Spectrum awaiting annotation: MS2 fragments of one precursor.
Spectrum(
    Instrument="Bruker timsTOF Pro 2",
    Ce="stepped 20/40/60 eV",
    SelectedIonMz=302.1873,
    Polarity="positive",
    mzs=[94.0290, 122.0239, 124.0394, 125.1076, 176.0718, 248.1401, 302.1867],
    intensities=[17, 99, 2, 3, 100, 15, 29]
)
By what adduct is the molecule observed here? [M+H]+. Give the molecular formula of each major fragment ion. 248.1401 C13H18N3O2+, 176.0718 C10H10NO2+, 125.1076 C7H13N2+, 122.0239 C6H4NO2+, 94.0290 C5H4NO+. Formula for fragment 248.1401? C13H18N3O2+. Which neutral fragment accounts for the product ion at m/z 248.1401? C4H6. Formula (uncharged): C17H23N3O2. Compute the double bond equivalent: 8. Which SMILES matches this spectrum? O=C(c1ccc(OCC2CC2)nc1)N1CCN(C2CC2)CC1.
